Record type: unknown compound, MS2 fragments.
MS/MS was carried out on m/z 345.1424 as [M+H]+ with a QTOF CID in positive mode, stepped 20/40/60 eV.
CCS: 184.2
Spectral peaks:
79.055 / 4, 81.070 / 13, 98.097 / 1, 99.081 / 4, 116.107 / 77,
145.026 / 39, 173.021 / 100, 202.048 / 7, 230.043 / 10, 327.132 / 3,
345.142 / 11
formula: C16H19F3N2O3
smiles: O=C(CNC(=O)c1ccc(C(F)(F)F)cc1)NCCC1CCCO1
name: N-[2-(oxolan-2-yl)ethyl]-2-{[4-(trifluoromethyl)phenyl]formamido}acetamide
